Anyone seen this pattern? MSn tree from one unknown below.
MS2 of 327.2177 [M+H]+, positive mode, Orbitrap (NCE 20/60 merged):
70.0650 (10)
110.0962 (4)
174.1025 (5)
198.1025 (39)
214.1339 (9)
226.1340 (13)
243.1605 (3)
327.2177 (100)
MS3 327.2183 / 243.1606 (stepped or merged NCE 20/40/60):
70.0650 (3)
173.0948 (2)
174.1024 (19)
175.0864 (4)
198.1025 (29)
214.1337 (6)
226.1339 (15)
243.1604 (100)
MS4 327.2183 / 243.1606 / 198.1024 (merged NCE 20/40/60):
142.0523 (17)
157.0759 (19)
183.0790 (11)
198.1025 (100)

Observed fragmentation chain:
C19H27N4O+, minus C5H8O gives C14H19N4+, minus C2H7N gives C12H12N3+
Question: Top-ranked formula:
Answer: C19H26N4O
Question: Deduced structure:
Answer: Cc1cc(C)c2ccc(NC3CCN(C4CCOCC4)C3)nc2n1
Question: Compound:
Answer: 5,7-dimethyl-N-[1-(oxan-4-yl)pyrrolidin-3-yl]-1,8-naphthyridin-2-amine
